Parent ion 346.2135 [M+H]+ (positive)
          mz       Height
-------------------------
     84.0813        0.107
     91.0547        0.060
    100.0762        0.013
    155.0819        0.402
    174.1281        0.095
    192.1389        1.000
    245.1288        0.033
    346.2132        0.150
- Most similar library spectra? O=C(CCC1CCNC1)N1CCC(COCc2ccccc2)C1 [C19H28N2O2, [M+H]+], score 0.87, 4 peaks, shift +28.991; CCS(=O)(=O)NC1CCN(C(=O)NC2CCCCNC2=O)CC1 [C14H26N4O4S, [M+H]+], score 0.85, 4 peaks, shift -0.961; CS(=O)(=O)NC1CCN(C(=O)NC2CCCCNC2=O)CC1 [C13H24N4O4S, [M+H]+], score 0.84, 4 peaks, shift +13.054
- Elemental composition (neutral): C19H27N3O3
- Formula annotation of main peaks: 192.1389 C12H18NO+, 174.1281 C12H16N+, 155.0819 C7H11N2O2+, 91.0547 C7H7+, 84.0813 C5H10N+
- Which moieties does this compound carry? lactam; urea; benzene ring; piperidine
- Predicted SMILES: C1CC(OCc2ccccc2)CCN1C(=O)NC1CCCCNC1=O
- Instrument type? Bruker timsTOF Pro 2
- Energy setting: 20 eV
